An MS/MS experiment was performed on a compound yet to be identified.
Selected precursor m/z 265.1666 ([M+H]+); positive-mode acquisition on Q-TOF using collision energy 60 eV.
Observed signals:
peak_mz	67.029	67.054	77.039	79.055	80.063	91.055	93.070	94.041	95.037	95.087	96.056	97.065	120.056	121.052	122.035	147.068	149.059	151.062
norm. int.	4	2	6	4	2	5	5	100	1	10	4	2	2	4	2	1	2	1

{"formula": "C13H20N4O2", "groups": "amide, methoxy", "smiles": "COC1(C)CC(NC(=O)c2nccnc2N)C1(C)C"}
